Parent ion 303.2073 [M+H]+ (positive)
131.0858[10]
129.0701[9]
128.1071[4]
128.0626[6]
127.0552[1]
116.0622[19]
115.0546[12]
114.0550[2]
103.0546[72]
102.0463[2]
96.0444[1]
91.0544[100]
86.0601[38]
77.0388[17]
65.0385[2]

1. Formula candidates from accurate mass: C11H26N8S (-0.3 ppm), C15H27FN2O3 (-1.8 ppm), C18H26N2O2 (+2.0 ppm), C17H31ClO2 (-4.1 ppm), C13H26F4N2O (+6.3 ppm); 10 CHNOPSFCl formulas within 10 ppm
2. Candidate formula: C18H26N2O2
3. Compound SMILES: CC(C)NC(=O)CCCC(=O)NCC1(c2ccccc2)CC1
4. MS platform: Bruker timsTOF Pro 2
5. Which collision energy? 60 eV
6. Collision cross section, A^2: 178.6
